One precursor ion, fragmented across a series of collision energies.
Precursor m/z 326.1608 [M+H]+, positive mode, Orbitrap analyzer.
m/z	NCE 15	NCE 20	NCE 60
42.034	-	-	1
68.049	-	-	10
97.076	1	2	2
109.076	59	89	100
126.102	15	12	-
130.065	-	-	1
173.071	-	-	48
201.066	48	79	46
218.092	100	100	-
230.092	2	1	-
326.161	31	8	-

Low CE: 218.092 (C11H12N3O2+) most intense. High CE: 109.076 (C6H9N2+) most intense.
Fragments: 218.092 C11H12N3O2+; 201.066 C11H9N2O2+; 173.071 C10H9N2O+; 126.102 C6H12N3+; 109.076 C6H9N2+
Formula: C17H19N5O2
Smiles: Cc1n[nH]c(C)c1CNC(=O)CCc1nc(=O)c2ccccc2[nH]1
